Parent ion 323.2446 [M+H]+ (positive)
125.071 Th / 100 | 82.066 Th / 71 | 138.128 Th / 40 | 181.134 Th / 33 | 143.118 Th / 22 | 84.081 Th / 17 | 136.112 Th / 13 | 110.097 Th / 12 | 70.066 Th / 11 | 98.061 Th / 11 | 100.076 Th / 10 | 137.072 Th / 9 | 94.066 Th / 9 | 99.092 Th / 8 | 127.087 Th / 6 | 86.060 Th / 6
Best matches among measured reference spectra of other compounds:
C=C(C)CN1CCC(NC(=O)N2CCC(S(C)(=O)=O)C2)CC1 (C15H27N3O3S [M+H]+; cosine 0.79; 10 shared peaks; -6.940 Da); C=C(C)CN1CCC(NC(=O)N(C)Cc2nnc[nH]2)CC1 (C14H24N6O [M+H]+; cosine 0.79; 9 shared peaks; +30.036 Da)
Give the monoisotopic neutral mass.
322.2369
What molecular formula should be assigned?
C17H30N4O2
Assign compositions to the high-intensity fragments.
138.128 C9H16N+; 125.071 C6H9N2O+; 82.066 C5H8N+
In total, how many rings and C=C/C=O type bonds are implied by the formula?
5
Tentative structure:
N1(C(=O)NC2CCN(CC(=C)C)CC2)CCN2CCOCC2C1
Instrument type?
Bruker timsTOF Pro 2
Which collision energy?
60 eV
Collision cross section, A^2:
182.7
